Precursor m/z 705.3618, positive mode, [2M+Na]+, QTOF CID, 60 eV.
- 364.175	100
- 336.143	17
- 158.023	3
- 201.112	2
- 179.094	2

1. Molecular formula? C18H23N5O2
2. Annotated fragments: 364.175 C18H23N5NaO2+, 336.143 C16H19N5NaO2+, 158.023 C9H4NO2+
3. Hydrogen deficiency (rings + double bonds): 10
4. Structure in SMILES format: CCOc1nc(C)ccc1C(=O)NC1CCCN(c2cccnn2)C1
